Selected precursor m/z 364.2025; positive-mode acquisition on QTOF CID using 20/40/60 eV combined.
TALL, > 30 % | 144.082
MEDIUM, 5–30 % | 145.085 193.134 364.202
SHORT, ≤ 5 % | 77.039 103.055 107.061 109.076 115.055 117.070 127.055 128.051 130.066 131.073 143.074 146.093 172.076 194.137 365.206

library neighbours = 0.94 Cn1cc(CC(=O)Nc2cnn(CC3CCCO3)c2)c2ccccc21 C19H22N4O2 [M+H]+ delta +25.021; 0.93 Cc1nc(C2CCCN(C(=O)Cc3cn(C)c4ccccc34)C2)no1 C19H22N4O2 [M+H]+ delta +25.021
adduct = [M+H]+
candidate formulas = C22H25N3O2 (+1.5 ppm), C14H26F5N3O2 (+1.9 ppm), C11H25N9O5 (-7.3 ppm), C15H30N3O5P (+8.0 ppm); 43 CHNOPSFCl formulas within 10 ppm
formula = C22H25N3O2
precursor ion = C22H26N3O2+
fragments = 193.134 C11H17N2O+; 144.082 C10H10N+; 143.074 C10H9N+
rdbe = 12
smiles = CC(C)CC(=O)Nc1ccc(NC(=O)Cc2cn(C)c3ccccc23)cc1
name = 3-methyl-N-{4-[2-(1-methyl-1H-indol-3-yl)acetamido]phenyl}butanamide
